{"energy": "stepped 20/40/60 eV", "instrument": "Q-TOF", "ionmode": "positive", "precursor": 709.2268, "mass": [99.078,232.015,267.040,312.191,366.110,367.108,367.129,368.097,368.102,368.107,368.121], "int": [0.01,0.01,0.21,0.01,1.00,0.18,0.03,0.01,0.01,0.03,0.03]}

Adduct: [2M+Na]+
Neutral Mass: 343.1202
Formula: C14H21N3O5S
Rdbe: 6
Name: (2S)-3-methyl-2-[2-({1-[(5-methyl-1,2-oxazol-3-yl)carbamoyl]ethyl}sulfanyl)acetamido]butanoic acid
Smiles: Cc1cc(NC(=O)C(C)SCC(=O)NC(C(=O)O)C(C)C)no1
